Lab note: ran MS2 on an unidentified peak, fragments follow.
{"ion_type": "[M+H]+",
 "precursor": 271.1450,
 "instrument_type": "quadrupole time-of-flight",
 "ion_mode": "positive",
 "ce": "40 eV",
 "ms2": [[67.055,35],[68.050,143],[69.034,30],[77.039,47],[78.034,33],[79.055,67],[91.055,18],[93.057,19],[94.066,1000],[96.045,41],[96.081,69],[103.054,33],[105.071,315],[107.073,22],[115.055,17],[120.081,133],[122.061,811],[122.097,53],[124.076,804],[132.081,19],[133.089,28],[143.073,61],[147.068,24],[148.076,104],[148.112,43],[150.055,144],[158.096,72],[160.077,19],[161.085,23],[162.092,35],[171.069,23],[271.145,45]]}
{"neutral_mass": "270.1368", "precursor_ion": "C16H19N2O2+", "fragments": "124.076 C7H10NO+, 122.061 C7H8NO+, 94.066 C6H8N+", "diagnostic_ions": "77.039 = phenyl", "formula": "C16H18N2O2", "rdbe": "9", "groups": "amide; benzene ring", "smiles": "Cc1cccc(NC(=O)c2oc(C3CC3)nc2C)c1C"}
